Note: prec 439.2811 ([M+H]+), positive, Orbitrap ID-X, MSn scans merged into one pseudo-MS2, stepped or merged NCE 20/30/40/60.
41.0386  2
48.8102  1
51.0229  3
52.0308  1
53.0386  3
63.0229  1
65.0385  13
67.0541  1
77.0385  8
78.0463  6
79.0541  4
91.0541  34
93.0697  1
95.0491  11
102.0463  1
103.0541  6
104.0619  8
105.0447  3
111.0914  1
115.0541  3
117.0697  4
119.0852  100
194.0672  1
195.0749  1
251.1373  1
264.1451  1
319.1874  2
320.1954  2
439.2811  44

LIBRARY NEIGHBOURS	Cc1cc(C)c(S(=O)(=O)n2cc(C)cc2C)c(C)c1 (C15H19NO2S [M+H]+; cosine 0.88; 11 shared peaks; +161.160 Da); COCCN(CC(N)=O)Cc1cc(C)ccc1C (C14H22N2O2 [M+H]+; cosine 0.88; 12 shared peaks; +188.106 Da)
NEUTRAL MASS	438.2743
CANDIDATE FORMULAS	C16H38N8O4S (+0.3 ppm), C24H34N6O2 (-1.1 ppm), C22H43ClO6 (-2.3 ppm), C26H43ClOS (+3.4 ppm), C18H39ClN6O4 (+3.9 ppm); 35 CHNOPSFCl formulas within 5 ppm
FORMULA	C24H34N6O2
FRAGMENTS	119.0852 C9H11+; 91.0541 C7H7+; 65.0385 C5H5+
SMILES	Cc1ccc(C)c(CN2CCN(c3nc4c(c(=O)[nH]c(=O)n4C)n3CCC(C)C)CC2)c1
